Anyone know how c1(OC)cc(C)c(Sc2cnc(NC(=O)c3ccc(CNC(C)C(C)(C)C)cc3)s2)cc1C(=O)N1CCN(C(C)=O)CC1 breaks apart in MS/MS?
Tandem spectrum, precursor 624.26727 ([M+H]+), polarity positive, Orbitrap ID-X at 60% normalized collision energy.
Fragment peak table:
high (above 30% of base peak): 119.04926, 179.01657, 134.06015
mid (5-30%): 239.10733, 113.07106, 132.04457, 105.03354, 118.04142, 91.05425, 218.15454, 84.06828, 106.06528, 89.03861, 79.05431, 71.07301, 90.04655, 121.01086, 98.09654
low (below 5%): 123.02636, 109.06479
